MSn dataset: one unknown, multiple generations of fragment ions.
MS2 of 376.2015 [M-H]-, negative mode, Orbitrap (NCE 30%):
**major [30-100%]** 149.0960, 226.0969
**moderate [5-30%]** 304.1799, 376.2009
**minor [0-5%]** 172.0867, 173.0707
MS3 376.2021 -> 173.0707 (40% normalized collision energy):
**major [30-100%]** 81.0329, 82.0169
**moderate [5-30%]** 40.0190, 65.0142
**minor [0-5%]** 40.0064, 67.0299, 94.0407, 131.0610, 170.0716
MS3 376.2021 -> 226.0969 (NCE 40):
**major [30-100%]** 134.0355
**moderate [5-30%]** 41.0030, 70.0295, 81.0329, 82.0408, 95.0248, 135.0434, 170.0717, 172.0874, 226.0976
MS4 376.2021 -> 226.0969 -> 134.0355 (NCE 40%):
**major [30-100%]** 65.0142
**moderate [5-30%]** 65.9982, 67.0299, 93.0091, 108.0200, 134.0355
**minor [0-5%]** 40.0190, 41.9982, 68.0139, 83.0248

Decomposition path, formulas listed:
C23H26N3O2- -(C10H14O)-> C13H12N3O- -(C7H8)-> C6H4N3O-
formula: C23H27N3O2
smiles: Cc1ccc(C(C)C)c(OC(C)C(=O)Nc2ccnn2Cc2ccccc2)c1
